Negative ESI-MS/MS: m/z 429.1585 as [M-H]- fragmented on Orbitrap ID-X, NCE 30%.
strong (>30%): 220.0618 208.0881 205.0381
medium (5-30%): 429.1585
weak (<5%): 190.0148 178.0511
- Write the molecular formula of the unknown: C24H22N4O4
- Proposed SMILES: COc1ccc(C(=O)NCC(=O)Nc2ccc(-n3cnc4ccccc43)cc2)cc1OC
